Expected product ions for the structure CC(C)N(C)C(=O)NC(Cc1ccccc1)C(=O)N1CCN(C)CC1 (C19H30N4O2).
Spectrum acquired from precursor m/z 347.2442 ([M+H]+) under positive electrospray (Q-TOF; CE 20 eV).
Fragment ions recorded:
247.1451:100 "C14H19N2O2+"
219.1499:74 "C13H19N2O+"
100.0762:20 "C5H10NO+"
101.1076:14 "C5H13N2+"
274.1558:6 "C15H20N3O2+"
347.2456:3 "C19H31N4O2+"
CCS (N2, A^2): 183.8
